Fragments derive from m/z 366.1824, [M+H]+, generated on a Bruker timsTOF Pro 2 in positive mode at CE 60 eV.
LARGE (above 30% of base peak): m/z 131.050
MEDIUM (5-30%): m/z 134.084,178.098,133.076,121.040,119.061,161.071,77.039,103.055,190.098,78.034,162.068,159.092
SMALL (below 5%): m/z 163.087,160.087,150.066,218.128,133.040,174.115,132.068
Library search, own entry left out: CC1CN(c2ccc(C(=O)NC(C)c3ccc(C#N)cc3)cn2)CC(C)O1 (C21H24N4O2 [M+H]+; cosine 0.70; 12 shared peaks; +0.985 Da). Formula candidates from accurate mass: C12H28N7O2PS (-3.2 ppm), C21H23N3O3 (+3.2 ppm), C11H27N9OS2 (-7.9 ppm); 54 CHNOPSFCl formulas within 10 ppm. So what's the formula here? C21H23N3O3. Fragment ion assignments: 178.098 C9H12N3O+, 134.084 C8H10N2+, 131.050 C9H7O+. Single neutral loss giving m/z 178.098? C12H12O2. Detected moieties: amide; benzene ring; pyridine; morpholine; furan. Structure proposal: CC1CN(c2ccc(C(=O)NCc3cc4ccccc4o3)cn2)CC(C)O1.
